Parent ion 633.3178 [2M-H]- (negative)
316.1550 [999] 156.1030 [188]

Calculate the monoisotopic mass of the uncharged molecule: 317.1627. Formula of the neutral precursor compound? C18H23NO4. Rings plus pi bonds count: 8. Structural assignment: O=C(O)CCC1CCCN(C(=O)C2OCCc3ccccc32)C1. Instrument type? Bruker timsTOF Pro 2. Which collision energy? 20/40/60 eV combined. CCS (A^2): 244.2.
